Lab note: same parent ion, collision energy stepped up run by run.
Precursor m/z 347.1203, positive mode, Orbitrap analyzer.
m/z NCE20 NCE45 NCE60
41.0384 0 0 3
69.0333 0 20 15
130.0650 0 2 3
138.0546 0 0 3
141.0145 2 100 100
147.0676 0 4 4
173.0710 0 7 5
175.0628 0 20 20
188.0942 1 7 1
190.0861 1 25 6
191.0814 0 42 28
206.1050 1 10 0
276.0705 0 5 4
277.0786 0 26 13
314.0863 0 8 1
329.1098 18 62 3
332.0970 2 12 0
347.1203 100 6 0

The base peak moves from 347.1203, C18H17F2N2O3+, at the lowest energy to 141.0145, C7H3F2O+, at the highest.
- Which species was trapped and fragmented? [M+H]+
- From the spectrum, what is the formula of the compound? C18H16F2N2O3
- Translate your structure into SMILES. COc1ccc(NC(=O)c2c(F)cccc2F)cc1N1CCCC1=O
